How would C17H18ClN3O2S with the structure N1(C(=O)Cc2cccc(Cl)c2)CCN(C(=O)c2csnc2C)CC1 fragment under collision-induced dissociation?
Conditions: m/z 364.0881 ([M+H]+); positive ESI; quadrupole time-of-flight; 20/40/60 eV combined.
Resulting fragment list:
84.9754 45
85.0767 22 C4H9N2+
86.9906 62
98.0069 24 C4H4NS+
100.0226 22 C4H6NS+
125.0159 273 C7H6Cl+
126.0014 999 C5H4NOS+
128.0175 92 C5H6NOS+
212.0857 193 C9H14N3OS+
364.0884 382 C17H19ClN3O2S+
